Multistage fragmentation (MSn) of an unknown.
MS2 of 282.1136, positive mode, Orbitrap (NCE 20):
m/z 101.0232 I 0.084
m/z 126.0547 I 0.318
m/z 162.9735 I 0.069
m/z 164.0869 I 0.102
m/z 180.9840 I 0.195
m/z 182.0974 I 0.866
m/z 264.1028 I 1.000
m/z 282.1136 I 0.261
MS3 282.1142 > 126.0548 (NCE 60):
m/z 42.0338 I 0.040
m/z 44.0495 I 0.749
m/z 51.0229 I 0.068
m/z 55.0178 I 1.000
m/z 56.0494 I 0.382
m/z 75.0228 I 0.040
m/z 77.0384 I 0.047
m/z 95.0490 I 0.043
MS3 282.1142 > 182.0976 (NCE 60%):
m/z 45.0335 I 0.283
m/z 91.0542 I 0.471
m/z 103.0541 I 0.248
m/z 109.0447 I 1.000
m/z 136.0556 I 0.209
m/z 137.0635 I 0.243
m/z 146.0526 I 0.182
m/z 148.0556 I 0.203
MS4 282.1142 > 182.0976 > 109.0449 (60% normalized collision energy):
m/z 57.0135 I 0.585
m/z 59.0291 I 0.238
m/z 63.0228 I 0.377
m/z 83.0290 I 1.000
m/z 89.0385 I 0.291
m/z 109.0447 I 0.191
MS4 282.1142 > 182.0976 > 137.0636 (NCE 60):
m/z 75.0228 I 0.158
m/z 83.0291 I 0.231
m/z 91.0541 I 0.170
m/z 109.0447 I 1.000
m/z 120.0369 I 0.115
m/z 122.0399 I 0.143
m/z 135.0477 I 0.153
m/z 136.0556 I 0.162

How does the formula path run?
C14H17FNO4+ -(C8H9FO2)-> C6H8NO2+
C14H17FNO4+ -(C4H4O3)-> C10H13FNO+ -(C3H7NO)-> C7H6F+
C14H17FNO4+ -(C4H4O3)-> C10H13FNO+ -(C2H5O)-> C8H8FN+
ADDUCT: [M+H]+
FORMULA: C14H16FNO4
SMILES: c1cc(C2CN(C(=O)CCC(=O)O)CCO2)ccc1F
